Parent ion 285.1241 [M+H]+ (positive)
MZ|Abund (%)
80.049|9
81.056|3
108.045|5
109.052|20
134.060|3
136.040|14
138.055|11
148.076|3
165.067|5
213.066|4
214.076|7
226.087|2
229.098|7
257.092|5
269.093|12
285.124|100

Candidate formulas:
C9H16N8OS (+0.2 ppm), C16H16N2O3 (+2.6 ppm), C7H21N6O2PS (-5.7 ppm), C10H17N6O2P (+6.2 ppm), C12H22ClFO4 (-7.9 ppm); 31 CHNOPSFCl formulas within 10 ppm
What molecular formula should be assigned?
C16H16N2O3
What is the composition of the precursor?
C16H17N2O3+
What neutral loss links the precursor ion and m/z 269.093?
CH4
Which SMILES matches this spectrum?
c1c(C)ccc2c1OCCN2C(=O)c1ccc(=O)n(C)c1
Instrument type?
Bruker timsTOF Pro 2
Energy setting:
20/40/60 eV combined
CCS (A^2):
167.6
